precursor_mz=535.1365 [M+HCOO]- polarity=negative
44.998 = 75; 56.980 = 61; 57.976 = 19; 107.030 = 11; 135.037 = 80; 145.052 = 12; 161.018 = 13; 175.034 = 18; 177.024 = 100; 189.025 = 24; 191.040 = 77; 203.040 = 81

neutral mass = 490.1387
formula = C25H20F2N6OS
fragments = 203.040 C9H7N4S-, 191.040 C8H7N4S-, 177.024 C7H5N4S-, 135.037 C7H4FN2-, 56.980 C2HS-
smiles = Cn1c(SCC(=O)N2N=C(c3ccc(F)cc3)CC2c2ccc(F)cc2)nnc1-c1ccncc1
instrument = Orbitrap ID-X
collision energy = 60% (normalized)
